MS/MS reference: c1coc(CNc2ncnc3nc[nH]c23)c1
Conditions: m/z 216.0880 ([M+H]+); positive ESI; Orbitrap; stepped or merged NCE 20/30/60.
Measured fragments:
81.0332 100 C5H5O+
216.0883 43 C10H10N5O+
53.0384 25 C4H5+
148.0617 16 C6H6N5+
188.0932 4 C9H10N5+
